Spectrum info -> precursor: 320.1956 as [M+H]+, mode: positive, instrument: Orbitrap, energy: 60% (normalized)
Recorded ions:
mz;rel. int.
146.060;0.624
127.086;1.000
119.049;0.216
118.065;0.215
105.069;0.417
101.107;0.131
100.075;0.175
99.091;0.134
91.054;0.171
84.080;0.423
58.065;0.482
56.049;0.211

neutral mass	319.1896
precursor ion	C17H26N3O3+
fragments	146.060 C9H8NO+; 127.086 C6H11N2O+; 105.069 C8H9+; 84.080 C5H10N+; 58.065 C3H8N+
diagnostic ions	91.054 = benzyl/tropylium
formula	C17H25N3O3
rdbe	7
groups	amide, methoxy, urea, benzene ring
smiles	COCc1ccccc1CNC(=O)N1CCCN(C(C)=O)CC1
